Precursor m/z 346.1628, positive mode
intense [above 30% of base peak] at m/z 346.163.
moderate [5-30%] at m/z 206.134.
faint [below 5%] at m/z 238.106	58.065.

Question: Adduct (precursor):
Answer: [M+H]+
Question: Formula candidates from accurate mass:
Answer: C20H24FNOS (-2.1 ppm), C15H27N3O2S2 (+3.1 ppm), C13H24N5O4P (-3.1 ppm), C12H23ClF3N5O (+3.5 ppm); 26 CHNOPSFCl formulas within 5 ppm
Question: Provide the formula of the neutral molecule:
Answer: C20H24FNOS
Question: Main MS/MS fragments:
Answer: 238.106 C13H17FNS+; 206.134 C13H17FN+
Question: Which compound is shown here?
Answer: 4-({[4-(4-fluorophenyl)-1-methyl-3-piperidinyl]methyl}sulfanyl)phenyl methyl ether
Question: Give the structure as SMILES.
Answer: COc1ccc(SCC2CN(C)CCC2c2ccc(F)cc2)cc1
Question: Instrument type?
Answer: Orbitrap ID-X
Question: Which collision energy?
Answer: NCE 20%
